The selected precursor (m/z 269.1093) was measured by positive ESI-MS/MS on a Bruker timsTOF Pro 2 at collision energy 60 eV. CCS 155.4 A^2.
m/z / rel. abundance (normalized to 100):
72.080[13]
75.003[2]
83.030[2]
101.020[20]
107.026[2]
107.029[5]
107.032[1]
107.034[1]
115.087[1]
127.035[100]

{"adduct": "[M+H]+", "formula": "C13H14F2N2O2", "smiles": "C=C(C)CNC(=O)NC1COc2cc(F)cc(F)c21"}
